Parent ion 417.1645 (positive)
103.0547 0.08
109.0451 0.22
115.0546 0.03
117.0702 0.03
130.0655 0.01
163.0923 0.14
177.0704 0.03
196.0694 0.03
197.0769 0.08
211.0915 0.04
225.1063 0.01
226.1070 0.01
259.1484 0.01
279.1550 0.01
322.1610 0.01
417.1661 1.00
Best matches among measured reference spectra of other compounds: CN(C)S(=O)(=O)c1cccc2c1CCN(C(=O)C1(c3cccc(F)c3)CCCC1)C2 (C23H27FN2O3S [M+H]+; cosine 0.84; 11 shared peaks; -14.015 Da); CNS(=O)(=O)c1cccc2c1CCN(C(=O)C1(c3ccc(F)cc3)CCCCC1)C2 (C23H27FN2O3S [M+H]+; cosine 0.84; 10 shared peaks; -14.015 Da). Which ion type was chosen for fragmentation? [M+H]+. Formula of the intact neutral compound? C22H25FN2O3S. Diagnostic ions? 109.0451 = fluorobenzyl. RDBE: 11. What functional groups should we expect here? amide, sulfonamide, benzene ring, aryl fluoride. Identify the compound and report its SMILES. CNS(=O)(=O)c1cccc2c1CCN(C(=O)C1(c3ccccc3F)CCCC1)C2. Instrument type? Bruker timsTOF Pro 2. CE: stepped 20/40/60 eV. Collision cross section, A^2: 192.1.
